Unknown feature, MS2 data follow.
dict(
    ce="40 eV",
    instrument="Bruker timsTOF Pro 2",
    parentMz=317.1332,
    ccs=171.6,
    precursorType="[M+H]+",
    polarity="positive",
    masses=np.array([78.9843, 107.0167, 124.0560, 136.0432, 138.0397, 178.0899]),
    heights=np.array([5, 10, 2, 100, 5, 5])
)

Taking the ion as [M+H]+, the neutral mass is 317.1332 - 1.0073 = 316.1259 Da.
Accurate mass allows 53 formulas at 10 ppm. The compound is C14H21FN2O3S (+0.7 ppm, 5 rings plus double bonds).
How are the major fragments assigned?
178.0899 C7H16NO2S+, loss of C7H6FNO
136.0432 C4H10NO2S+, loss of C10H12FNO
107.0167 C3H7O2S+, loss of C11H15FN2O
78.9843 CH3O2S+, loss of C13H19FN2O
These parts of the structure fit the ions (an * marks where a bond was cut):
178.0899 *CN(CCS(C)(=O)=O)C(C)C
136.0432 *CN(*)CCS(C)(=O)=O
107.0167 *CCS(C)(=O)=O
78.9843 *S(C)(=O)=O
Formula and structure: C14H21FN2O3S; C(CN(CC(=O)Nc1ccc(F)cc1)C(C)C)S(C)(=O)=O
